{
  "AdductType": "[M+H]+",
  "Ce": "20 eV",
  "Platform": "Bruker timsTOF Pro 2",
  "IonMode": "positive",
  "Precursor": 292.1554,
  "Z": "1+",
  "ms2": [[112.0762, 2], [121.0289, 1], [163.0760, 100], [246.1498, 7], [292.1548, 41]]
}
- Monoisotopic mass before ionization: 291.1471
- Which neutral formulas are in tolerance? C17H17N5 (-0.9 ppm), C9H21N7O2S (+1.3 ppm), C16H21NO4 (+3.7 ppm); 18 CHNOPSFCl formulas within 10 ppm
- Chemical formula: C16H21NO4
- What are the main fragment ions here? 246.1498 C15H20NO2+, 163.0760 C10H11O2+
- What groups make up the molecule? carboxylic acid; amide; benzene ring; pyrrolidine
- SMILES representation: CCCOc1cccc(C(=O)N2CCC(C)(C(=O)O)C2)c1
